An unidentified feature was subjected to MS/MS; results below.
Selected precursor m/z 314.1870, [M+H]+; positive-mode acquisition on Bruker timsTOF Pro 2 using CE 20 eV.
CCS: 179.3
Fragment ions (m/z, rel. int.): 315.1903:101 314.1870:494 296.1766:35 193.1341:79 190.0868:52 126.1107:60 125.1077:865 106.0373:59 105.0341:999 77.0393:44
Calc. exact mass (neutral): 313.1790
What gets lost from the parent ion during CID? H2O (water) to 296.1766
Which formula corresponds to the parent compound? C18H23N3O2
SMILES: O=C(NCCCc1nc(C2CCCCC2)no1)c1ccccc1
